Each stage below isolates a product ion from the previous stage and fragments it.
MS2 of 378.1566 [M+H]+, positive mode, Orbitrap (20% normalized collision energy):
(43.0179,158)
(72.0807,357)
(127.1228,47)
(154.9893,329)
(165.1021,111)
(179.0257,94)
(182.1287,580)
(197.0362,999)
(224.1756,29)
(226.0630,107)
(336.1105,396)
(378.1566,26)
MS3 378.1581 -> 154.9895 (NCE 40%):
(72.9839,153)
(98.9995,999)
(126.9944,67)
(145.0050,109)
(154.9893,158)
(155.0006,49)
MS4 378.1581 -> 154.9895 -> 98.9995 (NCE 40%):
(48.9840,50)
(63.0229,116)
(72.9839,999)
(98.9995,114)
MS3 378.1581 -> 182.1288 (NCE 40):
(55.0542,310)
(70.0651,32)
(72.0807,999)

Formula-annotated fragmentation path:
C19H25ClN3O3+ -(C12H21N3O)-> C7H4ClO2+ -(C2O2)-> C5H4Cl+
C19H25ClN3O3+ -(C10H9ClO2)-> C9H16N3O+
{"formula": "C19H24ClN3O3", "smiles": "CC(C)Oc1ccc(Cl)cc1C(=O)NC(c1nc(C2CC2)no1)C(C)C"}
